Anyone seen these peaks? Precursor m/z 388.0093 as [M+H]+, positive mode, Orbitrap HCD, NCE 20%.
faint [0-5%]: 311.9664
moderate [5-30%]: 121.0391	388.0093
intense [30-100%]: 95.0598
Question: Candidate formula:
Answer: C17H11BrFN3O2
Question: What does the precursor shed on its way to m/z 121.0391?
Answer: C11H7BrFNO
Question: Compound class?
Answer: Carbonyl compounds
Question: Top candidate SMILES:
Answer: O=C(Nc1cccnc1)c1cc(C(=O)c2c(F)cccc2Br)c[nH]1
Question: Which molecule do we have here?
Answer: ERK5-IN-2
